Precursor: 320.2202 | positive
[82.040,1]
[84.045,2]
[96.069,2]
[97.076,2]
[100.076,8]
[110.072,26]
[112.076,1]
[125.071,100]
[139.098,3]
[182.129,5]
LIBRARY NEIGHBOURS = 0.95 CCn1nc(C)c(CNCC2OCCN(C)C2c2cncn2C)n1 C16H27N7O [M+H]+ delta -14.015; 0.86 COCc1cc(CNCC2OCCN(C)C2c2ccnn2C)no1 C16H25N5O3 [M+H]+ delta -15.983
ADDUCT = [M+H]+
NEUTRAL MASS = 319.2121
FORMULA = C15H25N7O
FRAGMENTS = 182.129 C9H16N3O+, 139.098 C6H11N4+, 125.071 C6H9N2O+, 110.072 C5H8N3+, 100.076 C5H10NO+
SMILES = CCn1ncc(CNCC2OCCN(C)C2c2cncn2C)n1
INSTRUMENT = Bruker timsTOF Pro 2
COLLISION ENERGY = 40 eV
